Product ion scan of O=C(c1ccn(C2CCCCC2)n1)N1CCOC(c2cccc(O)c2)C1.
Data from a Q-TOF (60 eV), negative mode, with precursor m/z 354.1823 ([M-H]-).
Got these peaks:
67.030 [189] 92.027 [190] 93.035 [185] 106.042 [213] 107.051 [1000] 121.029 [552] 122.097 [418] 132.044 [214] 135.045 [785] 144.046 [234] 158.061 [242] 160.040 [265]
